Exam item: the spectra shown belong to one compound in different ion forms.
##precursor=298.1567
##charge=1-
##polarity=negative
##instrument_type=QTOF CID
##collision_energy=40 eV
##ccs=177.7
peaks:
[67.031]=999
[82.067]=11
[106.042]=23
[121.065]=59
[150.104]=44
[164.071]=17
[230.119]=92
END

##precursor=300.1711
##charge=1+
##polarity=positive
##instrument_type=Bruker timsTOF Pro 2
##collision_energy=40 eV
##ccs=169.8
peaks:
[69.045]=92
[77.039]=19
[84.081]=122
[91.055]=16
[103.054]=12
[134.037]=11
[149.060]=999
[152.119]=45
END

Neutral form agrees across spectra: 299.1640 from 298.1567 as [M-H]-, 299.1638 from 300.1711 as [M+H]+.
FORMULA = C17H21N3O2
FRAGMENTS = from the [M-H]- precursor, 230.119 C14H16NO2-; 150.104 C8H12N3-; 121.065 C8H9O-; 67.031 C3H3N2-
SMILES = CCc1ccc(C(=O)N2CCC(n3ccnc3)CC2)c(O)c1
NAME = 5-ethyl-2-[4-(1H-imidazol-1-yl)piperidine-1-carbonyl]phenol
